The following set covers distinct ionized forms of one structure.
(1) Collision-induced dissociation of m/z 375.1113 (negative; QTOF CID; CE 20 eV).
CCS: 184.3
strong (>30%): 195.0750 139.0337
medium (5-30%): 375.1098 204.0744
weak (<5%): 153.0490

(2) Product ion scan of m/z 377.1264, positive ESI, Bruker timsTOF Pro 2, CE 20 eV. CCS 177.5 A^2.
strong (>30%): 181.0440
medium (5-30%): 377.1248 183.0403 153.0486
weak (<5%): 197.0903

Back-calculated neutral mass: 376.1186 from 375.1113 as [M-H]-; 376.1191 from 377.1264 as [M+H]+.
1. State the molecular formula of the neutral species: C15H19F3N4O2S
2. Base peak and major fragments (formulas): from the [M-H]- precursor, 195.0750 C7H10F3N2O-, 139.0337 C6H7N2S-
3. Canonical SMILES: Cc1cc(C)nc(SCC(=O)N2CCCC2C(=O)NCC(F)(F)F)n1
